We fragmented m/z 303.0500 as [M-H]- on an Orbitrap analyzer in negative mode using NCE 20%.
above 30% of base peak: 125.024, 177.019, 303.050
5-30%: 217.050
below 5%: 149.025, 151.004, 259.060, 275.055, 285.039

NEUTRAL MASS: 304.0583
PRECURSOR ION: C15H11O7-
FORMULA: C15H12O7
SMILES: O=C1c2c(O)cc(O)cc2OC(c2c(O)cccc2O)C1O
REPORTED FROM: Scutellaria baicalensis, Scutellaria rehderiana, Scutellaria amoena
